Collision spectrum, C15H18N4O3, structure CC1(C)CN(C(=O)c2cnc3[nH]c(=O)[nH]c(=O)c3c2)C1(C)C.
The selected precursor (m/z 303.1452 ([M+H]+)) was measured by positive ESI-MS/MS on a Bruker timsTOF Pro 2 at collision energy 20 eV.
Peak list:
184.1339 54
190.0253 999 C8H4N3O3+
219.0512 193 C9H7N4O3+
303.1456 161 C15H19N4O3+
CCS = 174.3
